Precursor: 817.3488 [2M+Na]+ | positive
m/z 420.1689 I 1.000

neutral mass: 397.1802
formula: C22H24FN3O3
instrument: Bruker timsTOF Pro 2
collision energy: 20 eV
ccs: 273.7
